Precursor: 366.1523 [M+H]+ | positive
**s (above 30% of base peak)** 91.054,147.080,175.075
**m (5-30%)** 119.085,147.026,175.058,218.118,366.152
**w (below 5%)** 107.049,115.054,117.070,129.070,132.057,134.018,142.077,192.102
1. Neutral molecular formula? C22H23NO2S
2. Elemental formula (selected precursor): C22H24NO2S+
3. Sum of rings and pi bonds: 12
4. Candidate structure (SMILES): COc1ccccc1C1(C(=O)NC(C)Cc2csc3ccccc23)CC1
5. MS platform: Orbitrap ID-X
6. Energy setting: stepped or merged NCE 20/30/60
